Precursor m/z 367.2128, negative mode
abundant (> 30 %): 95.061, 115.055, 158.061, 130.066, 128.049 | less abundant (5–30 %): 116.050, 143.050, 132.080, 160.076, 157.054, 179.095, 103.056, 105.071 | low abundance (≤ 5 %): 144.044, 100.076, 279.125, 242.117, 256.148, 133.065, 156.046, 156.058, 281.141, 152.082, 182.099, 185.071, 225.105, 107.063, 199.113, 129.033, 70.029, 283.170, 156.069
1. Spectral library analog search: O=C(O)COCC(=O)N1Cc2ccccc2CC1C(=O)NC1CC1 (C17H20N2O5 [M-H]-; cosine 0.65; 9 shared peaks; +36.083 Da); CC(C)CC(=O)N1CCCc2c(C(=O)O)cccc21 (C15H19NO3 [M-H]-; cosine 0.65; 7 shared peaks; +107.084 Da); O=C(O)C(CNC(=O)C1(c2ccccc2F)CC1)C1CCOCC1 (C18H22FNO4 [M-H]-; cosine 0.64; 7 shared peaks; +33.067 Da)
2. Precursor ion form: [M-H]-
3. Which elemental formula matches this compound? C21H28N4O2
4. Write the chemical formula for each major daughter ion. 158.061 C10H8NO-, 143.050 C10H7O-, 132.080 C9H10N-, 130.066 C9H8N-, 128.049 C9H6N-, 116.050 C8H6N-, 115.055 C9H7-, 95.061 C5H7N2-
5. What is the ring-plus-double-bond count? 10
6. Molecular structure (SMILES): Cn1nc(C)cc1CNC(=O)C1Cc2ccccc2CN1C(=O)CC(C)C
7. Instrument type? Bruker timsTOF Pro 2
8. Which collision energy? 60 eV
9. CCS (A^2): 193.8
